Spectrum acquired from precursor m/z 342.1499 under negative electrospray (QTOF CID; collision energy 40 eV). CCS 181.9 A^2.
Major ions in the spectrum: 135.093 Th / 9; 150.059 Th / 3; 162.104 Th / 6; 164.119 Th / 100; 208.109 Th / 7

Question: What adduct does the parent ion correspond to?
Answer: [M-H]-
Question: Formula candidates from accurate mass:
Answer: C15H25N3O4S (+1.7 ppm), C20H22FNO3 (-3.5 ppm), C14H30ClNO4S (-3.6 ppm); 50 CHNOPSFCl formulas within 10 ppm
Question: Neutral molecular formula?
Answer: C15H25N3O4S
Question: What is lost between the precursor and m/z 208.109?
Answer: C5H10O2S
Question: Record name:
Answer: 4-methyl-2-[1-(3-methylbutanesulfonyl)piperidin-4-yl]-1H-imidazole-5-carboxylic acid
Question: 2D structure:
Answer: Cc1nc(C2CCN(S(=O)(=O)CCC(C)C)CC2)[nH]c1C(=O)O
